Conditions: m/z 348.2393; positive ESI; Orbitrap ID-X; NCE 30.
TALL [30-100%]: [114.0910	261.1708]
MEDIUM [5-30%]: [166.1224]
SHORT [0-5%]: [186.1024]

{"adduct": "[M+H]+", "neutral_mass": "347.2321", "formula": "C18H29N5O2", "fragments": "261.1708 C14H21N4O+; 186.1024 C11H12N3+; 166.1224 C10H16NO+; 114.0910 C6H12NO+", "smiles": "CN(CCN1CCOCC1)C(=O)C1CCC(Nc2cnccn2)CC1"}
